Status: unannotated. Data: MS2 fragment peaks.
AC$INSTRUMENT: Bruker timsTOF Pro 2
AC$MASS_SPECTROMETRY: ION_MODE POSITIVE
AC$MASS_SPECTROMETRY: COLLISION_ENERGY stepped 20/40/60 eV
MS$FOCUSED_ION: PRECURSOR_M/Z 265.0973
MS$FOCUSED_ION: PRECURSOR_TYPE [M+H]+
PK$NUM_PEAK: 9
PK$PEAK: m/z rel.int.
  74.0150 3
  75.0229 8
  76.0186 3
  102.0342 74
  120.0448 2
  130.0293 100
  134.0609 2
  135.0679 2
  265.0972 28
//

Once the [M+H]+ adduct is accounted for, M = 265.0973 - 1.0073 = 264.0900 Da.
Mass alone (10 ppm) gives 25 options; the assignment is C16H12N2O2, error +0.6 ppm, RDBE 12.
Diagnostic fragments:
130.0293 C8H4NO+, loss of C8H9NO
102.0342 C7H4N+, loss of C9H9NO2
76.0186 C5H2N+, loss of C11H11NO2
75.0229 C6H3+, loss of C10H10N2O2
Fragment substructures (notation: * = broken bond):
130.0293 *C(=O)c1cccc(C#N)c1
102.0342 *c1cccc(C#N)c1
Compound: N#Cc1cccc(C(=O)N2CCOc3ccccc32)c1; Formula: C16H12N2O2
